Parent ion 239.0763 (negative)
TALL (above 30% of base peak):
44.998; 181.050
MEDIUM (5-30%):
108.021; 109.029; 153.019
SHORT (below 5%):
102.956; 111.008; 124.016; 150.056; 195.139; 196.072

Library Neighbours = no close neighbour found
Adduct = [M+HCOO]-
Formula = C7H14O6
Fragments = 111.008 C5H3O3-, 109.029 C6H5O2-, 108.021 C6H4O2-, 44.998 CHO2-
Class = Organic oxygen compounds > Organooxygen compounds > Carbohydrates and carbohydrate conjugates
Np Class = Carbohydrates > Saccharides > Disaccharides
Smiles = COC1OC(CO)C(O)C(O)C1O
Name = Methyl alpha-D-mannopyranoside
Reported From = Paxillus involutus, Rosa laevigata and others
Instrument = Orbitrap ID-X
Collision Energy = merged NCE 15/20/60
